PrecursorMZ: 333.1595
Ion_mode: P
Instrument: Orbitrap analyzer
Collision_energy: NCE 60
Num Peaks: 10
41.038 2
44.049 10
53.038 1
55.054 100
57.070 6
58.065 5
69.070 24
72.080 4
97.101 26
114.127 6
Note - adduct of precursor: [M+H]+
What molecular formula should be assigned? C13H24N4O4S
What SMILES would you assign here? CC(C)CC(C)(CN)NS(=O)(=O)c1cn(C)c(=O)n(C)c1=O
